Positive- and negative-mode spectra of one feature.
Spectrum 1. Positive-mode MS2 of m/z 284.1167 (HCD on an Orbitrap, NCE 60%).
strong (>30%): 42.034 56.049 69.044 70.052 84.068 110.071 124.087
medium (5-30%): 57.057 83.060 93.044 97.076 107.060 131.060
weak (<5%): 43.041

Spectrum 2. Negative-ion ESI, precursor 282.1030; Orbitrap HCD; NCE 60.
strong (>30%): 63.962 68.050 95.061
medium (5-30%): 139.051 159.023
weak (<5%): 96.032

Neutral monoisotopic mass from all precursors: 283.1094 from 284.1167 as [M+H]+, 283.1103 from 282.1030 as [M-H]-.
Formula: C11H17N5O2S
Fragments: from the [M+H]+ precursor, 124.087 C6H10N3+, 110.071 C5H8N3+, 107.060 C6H7N2+, 93.044 C5H5N2+, 83.060 C4H7N2+
Smiles: CCc1nn(C)cc1NS(=O)(=O)c1c(C)cnn1C
Name: N-(3-ethyl-1-methyl-1H-pyrazol-4-yl)-1,4-dimethyl-1H-pyrazole-5-sulfonamide
